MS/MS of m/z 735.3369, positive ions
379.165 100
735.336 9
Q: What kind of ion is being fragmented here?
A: [2M+Na]+
Q: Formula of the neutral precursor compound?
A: C20H24N2O4
Q: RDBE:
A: 10
Q: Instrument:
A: Bruker timsTOF Pro 2
Q: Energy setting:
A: 20 eV
Q: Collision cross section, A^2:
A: 270.6
